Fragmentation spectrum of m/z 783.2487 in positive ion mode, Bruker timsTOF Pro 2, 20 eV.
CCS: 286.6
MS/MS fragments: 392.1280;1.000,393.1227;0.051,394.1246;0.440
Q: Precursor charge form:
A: [2M+H]+
Q: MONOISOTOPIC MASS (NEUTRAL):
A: 391.1200
Q: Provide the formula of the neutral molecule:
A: C21H18ClN5O
